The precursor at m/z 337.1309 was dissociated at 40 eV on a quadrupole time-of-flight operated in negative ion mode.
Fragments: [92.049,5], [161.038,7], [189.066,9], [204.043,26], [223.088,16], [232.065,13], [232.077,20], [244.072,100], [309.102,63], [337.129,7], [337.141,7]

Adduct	[M-H]-
Formula	C18H18N4O3
Groups	amide, benzene ring, pyridine, pyrimidine
Smiles	C(=O)(NCCc1ccncc1)c1ccc2c(=O)n(CC)c(=O)[nH]c2c1
